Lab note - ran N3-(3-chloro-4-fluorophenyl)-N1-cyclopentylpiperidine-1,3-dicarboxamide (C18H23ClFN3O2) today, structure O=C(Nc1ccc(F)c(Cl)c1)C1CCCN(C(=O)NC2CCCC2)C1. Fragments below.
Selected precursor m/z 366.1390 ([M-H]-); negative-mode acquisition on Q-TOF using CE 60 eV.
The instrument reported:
strong (>30%): 144.0022 [C6H4ClFN-]
medium (5-30%): 255.0710 [C12H13ClFN2O-] 199.0873 [C12H11N2O-]
weak (<5%): 108.0256 [C6H3FN-]
